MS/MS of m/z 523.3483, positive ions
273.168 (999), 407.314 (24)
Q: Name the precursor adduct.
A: [2M+Na]+
Q: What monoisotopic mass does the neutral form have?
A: 250.1794
Q: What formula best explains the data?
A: C13H22N4O
Q: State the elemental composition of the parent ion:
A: C26H44N8NaO2+
Q: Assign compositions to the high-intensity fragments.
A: 273.168 C13H22N4NaO+
Q: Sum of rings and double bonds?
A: 5
Q: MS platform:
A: Bruker timsTOF Pro 2
Q: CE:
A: 20 eV
Q: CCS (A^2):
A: 228.9
